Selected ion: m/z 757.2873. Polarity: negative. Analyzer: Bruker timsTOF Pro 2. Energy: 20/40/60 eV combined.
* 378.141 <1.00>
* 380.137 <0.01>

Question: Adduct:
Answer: [2M-H]-
Question: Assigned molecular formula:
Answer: C20H21N5OS
Question: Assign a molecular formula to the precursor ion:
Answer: C40H41N10O2S2-
Question: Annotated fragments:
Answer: 378.141 C20H20N5OS-
